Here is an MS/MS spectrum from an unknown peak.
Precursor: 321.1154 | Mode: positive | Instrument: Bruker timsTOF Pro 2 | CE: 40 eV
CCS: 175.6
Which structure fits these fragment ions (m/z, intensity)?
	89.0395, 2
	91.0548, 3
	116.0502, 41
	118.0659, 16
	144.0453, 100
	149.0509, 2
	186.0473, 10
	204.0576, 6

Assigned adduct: [M+H]+. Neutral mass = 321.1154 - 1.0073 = 320.1081 Da.
Mass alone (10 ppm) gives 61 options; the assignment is C18H13FN4O, error +2.5 ppm, RDBE 14.
Product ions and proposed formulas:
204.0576 C10H7FN3O+, loss of C8H7N
186.0473 C10H5FN3+, loss of C8H9NO
144.0453 C9H6NO+, loss of C9H8FN3
Give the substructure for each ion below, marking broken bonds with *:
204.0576 *C(=O)Nc1c[nH]nc1-c1ccccc1F
144.0453 *C(=O)c1ccc2[nH]ccc2c1
Pretty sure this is O=C(Nc1c[nH]nc1-c1ccccc1F)c1ccc2[nH]ccc2c1 - formula checks out as C18H13FN4O.
